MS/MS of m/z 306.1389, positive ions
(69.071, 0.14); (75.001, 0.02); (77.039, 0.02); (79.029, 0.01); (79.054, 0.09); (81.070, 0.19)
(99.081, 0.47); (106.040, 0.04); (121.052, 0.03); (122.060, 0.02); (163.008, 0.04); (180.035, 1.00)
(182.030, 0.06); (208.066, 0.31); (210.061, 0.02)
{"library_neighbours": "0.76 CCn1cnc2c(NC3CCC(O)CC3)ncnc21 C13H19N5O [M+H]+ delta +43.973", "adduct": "[M+H]+", "formula": "C14H19N5OS", "fragments": "208.066 C8H10N5S+; 180.035 C6H6N5S+; 99.081 C6H11O+", "groups": "thioether", "smiles": "CCn1c(SCC2CCOCC2)nnc1-c1cnccn1", "instrument": "Bruker timsTOF Pro 2", "collision_energy": "40 eV", "ccs": "169.1"}
